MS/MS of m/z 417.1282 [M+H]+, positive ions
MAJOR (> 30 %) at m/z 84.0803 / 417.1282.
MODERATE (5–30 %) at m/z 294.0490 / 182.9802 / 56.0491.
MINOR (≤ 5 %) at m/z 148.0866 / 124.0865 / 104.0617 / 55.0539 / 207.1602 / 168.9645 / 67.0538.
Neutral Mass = 416.1212
Formula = C20H25BrN4O
Fragments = 294.0490 C14H17BrNO+, 182.9802 C8H8Br+, 148.0866 C8H10N3+, 124.0865 C6H10N3+, 84.0803 C5H10N+, 56.0491 C3H6N+
Diagnostic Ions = 84.0803 = tetrahydropyridinium (piperidine type)
Groups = amide, benzene ring, piperidine, pyrimidine, aryl bromide
Smiles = Cc1cnc(N(C)C2CCCN(C(=O)CCc3ccccc3Br)C2)nc1
Name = 3-(2-bromophenyl)-1-{3-[methyl(5-methylpyrimidin-2-yl)amino]piperidin-1-yl}propan-1-one
Instrument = Orbitrap ID-X
Collision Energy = NCE 20/45/60 merged
